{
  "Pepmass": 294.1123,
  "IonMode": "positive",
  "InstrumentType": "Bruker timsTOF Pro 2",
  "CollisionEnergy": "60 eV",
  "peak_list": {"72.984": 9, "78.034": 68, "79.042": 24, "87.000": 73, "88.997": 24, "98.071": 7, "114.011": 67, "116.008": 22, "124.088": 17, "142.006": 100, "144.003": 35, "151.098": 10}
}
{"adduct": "[M+H]+", "formula": "C13H16ClN5O", "smiles": "CCc1nnc2n1CCN(C(=O)c1cc(Cl)cn1C)C2"}
